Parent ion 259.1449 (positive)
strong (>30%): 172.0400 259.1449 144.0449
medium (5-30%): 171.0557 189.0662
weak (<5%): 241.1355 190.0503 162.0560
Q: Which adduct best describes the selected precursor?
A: [M+H]+
Q: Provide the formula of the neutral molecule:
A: C15H18N2O2
Q: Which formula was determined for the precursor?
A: C15H19N2O2+
Q: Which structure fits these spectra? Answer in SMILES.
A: CC(C)(C)CNC(=O)c1cc2ccccc2c(=O)[nH]1
Q: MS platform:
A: Bruker timsTOF Pro 2
Q: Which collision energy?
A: 20 eV
Q: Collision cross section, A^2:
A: 162.3
